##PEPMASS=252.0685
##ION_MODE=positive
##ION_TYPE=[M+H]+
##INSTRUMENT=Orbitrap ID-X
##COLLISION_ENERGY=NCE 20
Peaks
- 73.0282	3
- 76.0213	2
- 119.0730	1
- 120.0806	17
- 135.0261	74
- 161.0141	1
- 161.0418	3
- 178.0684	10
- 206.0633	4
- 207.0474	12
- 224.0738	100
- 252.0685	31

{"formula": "C12H13NO3S", "name": "6-benzyl-5-oxothiomorpholine-3-carboxylic acid", "smiles": "O=C(O)C1CSC(Cc2ccccc2)C(=O)N1"}
